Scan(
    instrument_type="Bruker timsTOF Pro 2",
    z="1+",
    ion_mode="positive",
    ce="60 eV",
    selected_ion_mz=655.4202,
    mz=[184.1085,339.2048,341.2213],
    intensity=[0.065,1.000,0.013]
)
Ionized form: [2M+Na]+. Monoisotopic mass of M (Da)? 316.2151. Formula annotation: C19H28N2O2. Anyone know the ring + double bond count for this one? 7.
